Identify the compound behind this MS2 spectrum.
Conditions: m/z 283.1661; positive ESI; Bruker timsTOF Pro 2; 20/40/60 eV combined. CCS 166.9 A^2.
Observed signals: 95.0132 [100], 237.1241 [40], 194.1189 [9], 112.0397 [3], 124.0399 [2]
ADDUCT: [M+H]+
NEUTRAL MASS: 282.1580
PRECURSOR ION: C14H23N2O4+
FRAGMENTS: 237.1241 C12H17N2O3+, 194.1189 C11H16NO2+, 112.0397 C5H6NO2+, 95.0132 C5H3O2+
NEUTRAL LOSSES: C2H6O (ethanol) to 237.1241
FORMULA: C14H22N2O4
RDBE: 5
GROUPS: amide, carbamate, furan
SMILES: C(=O)(NCC(CC(C)C)NC(=O)OCC)c1ccco1
